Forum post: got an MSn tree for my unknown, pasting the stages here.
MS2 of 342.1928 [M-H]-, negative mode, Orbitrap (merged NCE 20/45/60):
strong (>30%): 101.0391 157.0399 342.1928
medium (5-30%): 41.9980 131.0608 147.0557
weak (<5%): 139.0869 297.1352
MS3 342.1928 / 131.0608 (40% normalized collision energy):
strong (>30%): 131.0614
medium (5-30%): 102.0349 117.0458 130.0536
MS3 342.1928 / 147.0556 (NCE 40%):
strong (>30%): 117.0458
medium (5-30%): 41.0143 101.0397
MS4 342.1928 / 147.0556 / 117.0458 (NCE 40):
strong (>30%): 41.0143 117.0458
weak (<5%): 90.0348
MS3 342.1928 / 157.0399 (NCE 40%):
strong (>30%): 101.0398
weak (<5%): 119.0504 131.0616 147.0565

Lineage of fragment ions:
C18H24N5O2-, minus C10H17N3O2 gives C8H7N2-
C18H24N5O2-, minus C10H17N3O gives C8H7N2O-, minus CH2O gives C7H5N2-
C18H24N5O2-, minus C9H19N3O gives C9H5N2O-
{"formula": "C18H25N5O2", "smiles": "CN(C)C(=O)N1CCN(C(=O)Cc2[nH]nc3ccccc23)C(C)(C)C1"}
